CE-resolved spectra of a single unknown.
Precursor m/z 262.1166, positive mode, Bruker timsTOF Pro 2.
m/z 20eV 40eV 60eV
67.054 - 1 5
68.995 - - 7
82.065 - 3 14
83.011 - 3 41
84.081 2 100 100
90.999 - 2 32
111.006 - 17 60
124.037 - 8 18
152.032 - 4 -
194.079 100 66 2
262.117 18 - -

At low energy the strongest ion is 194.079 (C8H11F3NO+), but at high energy 84.081 (C5H10N+) outgrows it.
1. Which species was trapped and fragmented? [M+H]+
2. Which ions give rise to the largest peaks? 194.079 C8H11F3NO+, 124.037 C4H5F3N+, 111.006 C3H2F3O+, 90.999 C3HF2O+, 84.081 C5H10N+, 83.011 C2H2F3+, 82.065 C5H8N+
3. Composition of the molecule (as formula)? C11H14F3N3O
4. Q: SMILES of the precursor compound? O=C(CC(F)(F)F)N1CCCC1Cn1cccn1
